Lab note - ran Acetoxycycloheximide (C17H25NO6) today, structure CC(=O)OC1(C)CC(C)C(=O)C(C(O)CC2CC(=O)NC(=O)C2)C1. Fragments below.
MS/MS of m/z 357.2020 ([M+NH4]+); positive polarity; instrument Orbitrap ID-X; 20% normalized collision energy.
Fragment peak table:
107.085  3% <C8H11+>; 125.096  33% <C8H13O+>; 156.065  2%; 185.096  6%; 202.123  3%; 203.107  5% <C13H15O2+>; 227.107  9%; 244.133  30% <C15H18NO2+>; 245.117  24% <C15H17O3+>; 262.144  50% <C15H20NO3+>; 263.128  13% <C15H19O4+>; 280.155  100% <C15H22NO4+>
